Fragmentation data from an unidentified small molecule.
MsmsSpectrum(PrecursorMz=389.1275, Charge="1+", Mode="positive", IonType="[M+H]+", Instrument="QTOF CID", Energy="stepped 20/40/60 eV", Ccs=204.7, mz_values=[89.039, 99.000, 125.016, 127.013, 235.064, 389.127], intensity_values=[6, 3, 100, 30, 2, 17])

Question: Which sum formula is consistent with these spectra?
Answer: C20H21ClN2O4
Question: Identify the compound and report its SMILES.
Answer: COC(=O)C1(C)CC(C(=O)Nc2ccc(=O)n(Cc3ccc(Cl)cc3)c2)C1
